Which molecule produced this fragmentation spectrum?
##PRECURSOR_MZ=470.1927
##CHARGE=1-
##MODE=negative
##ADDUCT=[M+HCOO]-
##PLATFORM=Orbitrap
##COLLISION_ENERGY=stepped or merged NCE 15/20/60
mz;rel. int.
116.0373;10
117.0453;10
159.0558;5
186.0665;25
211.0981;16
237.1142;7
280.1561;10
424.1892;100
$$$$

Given [M+HCOO]-, one obtains M = 470.1927 - 44.9982 = 425.1945 Da.
For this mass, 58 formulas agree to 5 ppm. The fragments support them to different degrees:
C17H28N7O4P +1.1 ppm, 46%
C19H23F4N7 -1.4 ppm, 46%
C16H24FN9O4 +2.3 ppm, 46%
C16H27N9O3S -3.0 ppm, 46%
C24H23N7O -4.5 ppm, 100%
Looks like C24H23N7O is the answer: fragments fit, -4.5 ppm, RDBE 17.
Fragment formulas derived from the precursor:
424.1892 C24H22N7O-, loss of formic acid from the adduct (CH2O2)
280.1561 C16H18N5-, loss of C9H6N2O3
211.0981 C12H11N4-, loss of C13H13N3O3
186.0665 C10H8N3O-, loss of C15H16N4O2
116.0373 C7H4N2-, loss of C18H20N5O3
Best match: C1CN(c2nc(-c3ccccn3)nc3c2CCC3)CCN1C(=O)c1ccc2nc[nH]c2c1 [C24H23N7O]
